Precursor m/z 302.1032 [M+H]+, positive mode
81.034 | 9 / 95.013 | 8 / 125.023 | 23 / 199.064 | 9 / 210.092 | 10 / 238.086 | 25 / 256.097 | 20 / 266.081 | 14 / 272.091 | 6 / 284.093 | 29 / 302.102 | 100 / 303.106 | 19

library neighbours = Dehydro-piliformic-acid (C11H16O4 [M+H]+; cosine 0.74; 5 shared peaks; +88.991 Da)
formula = C16H15NO5
fragments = 284.093 C16H14NO4+; 238.086 C15H12NO2+; 125.023 C6H5O3+
smiles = o1cc(C(=O)Nc2ccc(C3CC3C(=O)O)cc2)cc1CO
instrument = Bruker timsTOF Pro 2
collision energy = 20 eV
ccs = 179.2
